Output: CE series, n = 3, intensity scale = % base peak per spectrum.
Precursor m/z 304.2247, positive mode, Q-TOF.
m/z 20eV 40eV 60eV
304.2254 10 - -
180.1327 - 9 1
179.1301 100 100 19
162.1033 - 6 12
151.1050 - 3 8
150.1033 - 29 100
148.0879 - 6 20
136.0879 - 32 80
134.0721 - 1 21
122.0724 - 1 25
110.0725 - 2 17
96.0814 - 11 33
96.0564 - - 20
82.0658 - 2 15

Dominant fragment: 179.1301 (C9H15N4+) at low energy, 150.1033 (C8H12N3+) at high energy.
1. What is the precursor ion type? [M+H]+
2. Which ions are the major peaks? 179.1301 C9H15N4+, 162.1033 C9H12N3+, 150.1033 C8H12N3+, 148.0879 C8H10N3+, 136.0879 C7H10N3+, 134.0721 C7H8N3+, 122.0724 C6H8N3+, 110.0725 C5H8N3+
3. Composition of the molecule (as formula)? C15H25N7
4. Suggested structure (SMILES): n1(CC(C)C)ncnc1CN1CCCCC1c1n[nH]c(C)n1
5. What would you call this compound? 2-(5-methyl-1H-1,2,4-triazol-3-yl)-1-{[1-(2-methylpropyl)-1H-1,2,4-triazol-5-yl]methyl}piperidine
